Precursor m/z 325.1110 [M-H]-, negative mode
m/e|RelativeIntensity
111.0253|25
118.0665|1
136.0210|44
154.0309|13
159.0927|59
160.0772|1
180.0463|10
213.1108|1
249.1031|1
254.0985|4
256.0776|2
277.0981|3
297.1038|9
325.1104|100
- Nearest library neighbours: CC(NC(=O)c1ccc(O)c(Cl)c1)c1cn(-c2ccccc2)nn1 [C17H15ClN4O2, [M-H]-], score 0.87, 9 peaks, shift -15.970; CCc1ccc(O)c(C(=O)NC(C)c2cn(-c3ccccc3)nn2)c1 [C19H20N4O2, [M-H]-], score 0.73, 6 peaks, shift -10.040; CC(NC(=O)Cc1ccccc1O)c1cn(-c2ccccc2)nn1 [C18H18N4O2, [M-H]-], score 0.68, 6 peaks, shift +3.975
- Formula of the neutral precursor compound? C17H15FN4O2
- Report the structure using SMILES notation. CC(NC(=O)c1ccc(O)cc1F)c1cn(-c2ccccc2)nn1
- Which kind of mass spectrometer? Bruker timsTOF Pro 2
- Energy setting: 20 eV
- Collision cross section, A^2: 184.3
